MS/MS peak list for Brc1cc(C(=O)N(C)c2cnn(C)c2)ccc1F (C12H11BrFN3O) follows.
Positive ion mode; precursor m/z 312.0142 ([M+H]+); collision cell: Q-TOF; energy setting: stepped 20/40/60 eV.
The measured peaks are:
[{74.015, 2%} {94.022, 27%} [C6H3F+] {95.061, 5%} {110.072, 10%} {138.067, 5%} [C6H8N3O+] {172.940, 61%} [C6H3BrF+] {200.936, 100%} [C7H3BrFO+] {215.965, 2%} {312.015, 57%} [C12H12BrFN3O+]]
